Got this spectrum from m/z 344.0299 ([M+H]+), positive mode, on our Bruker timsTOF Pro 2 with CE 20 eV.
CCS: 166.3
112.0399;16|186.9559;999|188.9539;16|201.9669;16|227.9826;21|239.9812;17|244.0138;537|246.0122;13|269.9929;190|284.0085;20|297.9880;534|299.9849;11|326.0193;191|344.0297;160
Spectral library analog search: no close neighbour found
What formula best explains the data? C14H15BrFNO3
Report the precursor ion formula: C14H16BrFNO3+
Proposed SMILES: CC(C(=O)O)C(=O)N(Cc1cc(Br)ccc1F)C1CC1
